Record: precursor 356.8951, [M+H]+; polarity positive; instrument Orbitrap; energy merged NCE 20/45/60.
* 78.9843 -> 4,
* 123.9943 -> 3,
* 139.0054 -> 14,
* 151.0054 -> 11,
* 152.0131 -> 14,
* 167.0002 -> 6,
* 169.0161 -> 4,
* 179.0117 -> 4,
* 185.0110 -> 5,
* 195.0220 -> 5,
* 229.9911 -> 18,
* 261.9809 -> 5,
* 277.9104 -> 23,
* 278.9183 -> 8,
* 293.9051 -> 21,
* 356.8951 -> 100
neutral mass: 355.8883
formula: C8H6ClIN2O2S
groups: sulfone; benzene ring; imidazole; aryl chloride
smiles: c1c(I)c(Cl)cc2[nH]c(S(C)(=O)=O)nc12
